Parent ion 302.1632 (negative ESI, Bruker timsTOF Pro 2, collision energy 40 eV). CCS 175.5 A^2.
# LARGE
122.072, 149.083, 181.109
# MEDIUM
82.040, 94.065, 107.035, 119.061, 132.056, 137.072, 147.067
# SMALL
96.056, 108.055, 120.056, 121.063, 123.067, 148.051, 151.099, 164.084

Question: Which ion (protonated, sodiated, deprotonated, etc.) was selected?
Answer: [M-H]-
Question: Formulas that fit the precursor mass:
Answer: C15H21N5O2 (+3.1 ppm), C12H25ClF3N3 (+5.2 ppm), C10H22ClN9 (+6.0 ppm); 15 CHNOPSFCl formulas within 10 ppm
Question: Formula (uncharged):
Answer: C15H21N5O2
Question: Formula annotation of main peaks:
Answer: 181.109 C8H13N4O-; 149.083 C7H9N4-; 137.072 C7H9N2O-; 132.056 C7H6N3-; 122.072 C6H8N3-
Question: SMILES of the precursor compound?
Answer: COC1CC(c2nc(C)n[nH]2)N(C(=O)c2[nH]c(C)cc2C)C1
Question: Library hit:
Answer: 5-[(2S,4R)-1-(3,5-dimethyl-1H-pyrrole-2-carbonyl)-4-methoxypyrrolidin-2-yl]-3-methyl-1H-1,2,4-triazole
